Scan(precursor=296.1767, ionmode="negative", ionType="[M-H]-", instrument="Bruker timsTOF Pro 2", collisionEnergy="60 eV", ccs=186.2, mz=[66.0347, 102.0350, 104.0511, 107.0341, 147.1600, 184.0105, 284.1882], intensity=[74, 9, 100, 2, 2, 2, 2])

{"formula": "C18H23N3O", "smiles": "CC1CCCCN1Cc1ccc(NC(=O)c2cc[nH]c2)cc1", "name": "N-{4-[(2-methylpiperidin-1-yl)methyl]phenyl}-1H-pyrrole-3-carboxamide"}
